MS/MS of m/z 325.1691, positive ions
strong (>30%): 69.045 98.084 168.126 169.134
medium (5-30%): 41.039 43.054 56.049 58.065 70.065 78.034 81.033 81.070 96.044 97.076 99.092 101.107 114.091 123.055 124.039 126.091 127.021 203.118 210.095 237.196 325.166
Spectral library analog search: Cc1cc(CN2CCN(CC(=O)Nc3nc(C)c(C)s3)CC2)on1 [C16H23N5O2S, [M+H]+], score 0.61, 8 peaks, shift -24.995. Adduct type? [M+H]+. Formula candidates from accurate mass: C15H24N4O2S (-0.5 ppm), C14H26ClFN2O3 (+0.7 ppm), C10H25ClN8S (+2.1 ppm), C17H25ClN2O2 (+4.2 ppm); 15 CHNOPSFCl formulas within 5 ppm. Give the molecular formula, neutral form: C15H24N4O2S. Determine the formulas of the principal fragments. 169.134 C9H17N2O+; 168.126 C9H16N2O+; 98.084 C5H10N2+. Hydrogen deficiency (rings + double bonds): 6. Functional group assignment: amide, tertiary amine. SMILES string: CCCc1nnsc1C(=O)N1CCCN(C2CCOC2)CC1. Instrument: Orbitrap ID-X, MSn scans merged into one pseudo-MS2. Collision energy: NCE 20/30/40/60 merged.
